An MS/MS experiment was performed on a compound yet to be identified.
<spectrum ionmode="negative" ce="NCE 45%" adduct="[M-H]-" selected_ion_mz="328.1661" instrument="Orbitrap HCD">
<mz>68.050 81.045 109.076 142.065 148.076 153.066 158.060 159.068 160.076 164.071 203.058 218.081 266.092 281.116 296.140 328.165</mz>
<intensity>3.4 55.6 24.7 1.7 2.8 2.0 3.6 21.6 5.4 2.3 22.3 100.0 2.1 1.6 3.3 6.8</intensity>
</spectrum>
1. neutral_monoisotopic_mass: 329.1739
2. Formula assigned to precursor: C18H22N3O3-
3. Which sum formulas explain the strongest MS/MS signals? 218.081 C12H12NO3-, 203.058 C11H9NO3-, 159.068 C10H9NO-, 109.076 C6H9N2-, 81.045 C4H5N2-
4. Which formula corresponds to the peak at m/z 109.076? C6H9N2-
5. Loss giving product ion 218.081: C6H10N2
6. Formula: C18H23N3O3
7. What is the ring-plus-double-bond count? 9
8. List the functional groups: ester, ketone, methoxy, pyrazole
9. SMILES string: C(C)n1cc(C2C(C(=O)OC)=C(C)NC3=C2C(=O)CCC3)c(C)n1
